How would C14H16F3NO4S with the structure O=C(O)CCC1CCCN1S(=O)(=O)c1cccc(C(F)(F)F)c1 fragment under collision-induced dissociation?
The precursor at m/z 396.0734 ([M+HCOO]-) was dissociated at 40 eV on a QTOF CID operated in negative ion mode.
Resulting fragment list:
351.0746   21; 306.0772   999 = C13H15F3NO2S-; 242.1140   25; 224.0010   271; 223.9913   36; 208.9930   29; 208.9898   57; 208.9836   54; 190.9956   27; 189.9901   39 = C7H4F2O2S-; 173.0588   21; 161.0218   39; 161.0194   21; 160.0386   63; 145.0324   21 = C6H9O2S-; 145.0289   74; 145.0258   44 = C7H4F3-; 123.0671   20
Collision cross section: 179.9
